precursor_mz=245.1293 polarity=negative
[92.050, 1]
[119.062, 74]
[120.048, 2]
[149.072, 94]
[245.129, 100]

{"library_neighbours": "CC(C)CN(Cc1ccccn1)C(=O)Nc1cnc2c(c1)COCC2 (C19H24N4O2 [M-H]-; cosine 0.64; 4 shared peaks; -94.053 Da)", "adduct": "[M-H]-", "candidate_formulas": "C14H18N2O2 (-1.0 ppm), C9H18F4N2O (+4.3 ppm), C13H23ClO2 (-8.5 ppm), C10H14N8 (+9.9 ppm); 10 CHNOPSFCl formulas within 10 ppm", "formula": "C14H18N2O2", "precursor_ion": "C14H17N2O2-", "smiles": "CC1(C)CC1C(=O)Nc1cnc2c(c1)COCC2", "name": "(1S)-2,2-dimethyl-N-{5H,7H,8H-pyrano[4,3-b]pyridin-3-yl}cyclopropane-1-carboxamide", "instrument": "Bruker timsTOF Pro 2", "collision_energy": "20/40/60 eV combined", "ccs": "164.6"}
